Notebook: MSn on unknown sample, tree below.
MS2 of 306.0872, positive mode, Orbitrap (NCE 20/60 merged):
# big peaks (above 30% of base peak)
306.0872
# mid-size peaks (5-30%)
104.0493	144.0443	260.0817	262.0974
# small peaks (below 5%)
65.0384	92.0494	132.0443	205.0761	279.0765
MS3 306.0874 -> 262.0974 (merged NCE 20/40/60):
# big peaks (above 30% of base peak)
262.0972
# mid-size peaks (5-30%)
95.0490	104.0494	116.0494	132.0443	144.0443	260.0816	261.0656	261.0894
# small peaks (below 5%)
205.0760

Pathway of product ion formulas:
C17H12N3O3+ -(CO2)-> C16H12N3O+
Adduct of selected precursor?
[M+H]+
Elemental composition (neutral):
C17H11N3O3
Which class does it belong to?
Benzene and substituted derivatives / Benzoic acids and derivatives
Any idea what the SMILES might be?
O=C(O)c1cccc(Nc2ncnc3c2oc2ccccc23)c1
Which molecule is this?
3-([1]benzofuro[3,2-d]pyrimidin-4-ylamino)benzoic acid
